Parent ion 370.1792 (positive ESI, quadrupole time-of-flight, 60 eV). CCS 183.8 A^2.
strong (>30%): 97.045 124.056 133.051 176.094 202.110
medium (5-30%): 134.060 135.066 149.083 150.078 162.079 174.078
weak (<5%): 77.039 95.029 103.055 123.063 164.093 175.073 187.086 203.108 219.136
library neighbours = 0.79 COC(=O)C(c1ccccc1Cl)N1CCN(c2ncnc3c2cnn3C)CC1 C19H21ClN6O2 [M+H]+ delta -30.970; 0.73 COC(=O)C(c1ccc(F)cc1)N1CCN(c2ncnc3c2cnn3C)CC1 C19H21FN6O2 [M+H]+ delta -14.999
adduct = [M+H]+
neutral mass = 369.1713
formula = C18H20FN7O
groups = amide, tertiary amine, benzene ring, piperazine, pyrazole, pyrimidine, aryl fluoride
smiles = NC(=O)C(c1ccc(F)cc1)N1CCN(c2ncnc3c2cnn3C)CC1
